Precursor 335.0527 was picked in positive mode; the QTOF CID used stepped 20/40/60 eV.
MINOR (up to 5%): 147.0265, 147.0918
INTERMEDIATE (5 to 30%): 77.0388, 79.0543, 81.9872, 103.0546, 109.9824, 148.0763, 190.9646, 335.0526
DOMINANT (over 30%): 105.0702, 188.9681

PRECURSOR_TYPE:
[M+H]+
Composition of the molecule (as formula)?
C15H14N2O3S2
SMILES:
Cc1ccccc1Cc1noc(-c2csc(S(C)(=O)=O)c2)n1
